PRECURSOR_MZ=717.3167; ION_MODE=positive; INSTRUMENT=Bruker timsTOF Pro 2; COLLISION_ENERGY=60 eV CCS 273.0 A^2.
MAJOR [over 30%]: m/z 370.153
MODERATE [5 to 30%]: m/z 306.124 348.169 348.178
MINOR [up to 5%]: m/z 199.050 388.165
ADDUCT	[2M+Na]+
FORMULA	C21H21N3O2
PRECURSOR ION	C42H42N6NaO4+
FRAGMENTS	370.153 C21H21N3NaO2+; 306.124 C18H16N3O2+; 199.050 C11H7N2O2+
NAME	N-[2-methyl-6-(propan-2-yl)phenyl]-3-(pyrazin-2-yloxy)benzamide
SMILES	Cc1cccc(C(C)C)c1NC(=O)c1cccc(Oc2cnccn2)c1
